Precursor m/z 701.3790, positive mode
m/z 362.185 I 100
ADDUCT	[2M+Na]+
FORMULA	C20H25N3O2
RDBE	10
INSTRUMENT	Bruker timsTOF Pro 2
COLLISION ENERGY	20/40/60 eV combined
CCS	255.7
